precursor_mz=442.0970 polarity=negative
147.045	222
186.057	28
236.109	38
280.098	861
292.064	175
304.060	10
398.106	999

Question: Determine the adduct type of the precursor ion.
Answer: [M+HCOO]-
Question: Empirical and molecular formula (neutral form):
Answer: C21H19NO5S
Question: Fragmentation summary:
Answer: 398.106 C21H20NO5S-; 292.064 C14H14NO4S-; 280.098 C17H14NO3-; 236.109 C16H14NO-; 147.045 C9H7O2-
Question: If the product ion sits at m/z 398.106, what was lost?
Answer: CO2
Question: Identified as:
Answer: N-benzyl-N-(1,1-dioxo-1lambda6-thiolan-3-yl)-2-oxo-2H-chromene-3-carboxamide
Question: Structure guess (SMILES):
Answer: O=C(c1cc2ccccc2oc1=O)N(Cc1ccccc1)C1CCS(=O)(=O)C1
Question: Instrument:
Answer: Bruker timsTOF Pro 2
Question: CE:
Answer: 20 eV
Question: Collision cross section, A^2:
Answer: 199.9
